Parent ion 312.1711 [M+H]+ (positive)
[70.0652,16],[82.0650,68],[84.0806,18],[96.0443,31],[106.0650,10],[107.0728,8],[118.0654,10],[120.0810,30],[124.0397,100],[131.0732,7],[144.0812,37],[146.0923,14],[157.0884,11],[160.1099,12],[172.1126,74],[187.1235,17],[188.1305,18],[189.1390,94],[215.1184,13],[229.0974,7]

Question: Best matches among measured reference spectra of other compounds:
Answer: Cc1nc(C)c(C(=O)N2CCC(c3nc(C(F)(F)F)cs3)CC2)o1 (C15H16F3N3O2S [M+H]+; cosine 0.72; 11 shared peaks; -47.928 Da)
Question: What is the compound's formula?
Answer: C18H21N3O2
Question: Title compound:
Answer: 1-{3,9-diazatricyclo[8.4.0.0,3,7]tetradeca-1(14),10,12-trien-9-yl}-2-(5-methyl-1,2-oxazol-3-yl)ethan-1-one
Question: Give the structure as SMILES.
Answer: Cc1cc(CC(=O)N2CC3CCCN3Cc3ccccc32)no1
Question: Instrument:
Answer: Bruker timsTOF Pro 2
Question: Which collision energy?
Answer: 40 eV
Question: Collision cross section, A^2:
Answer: 166.6
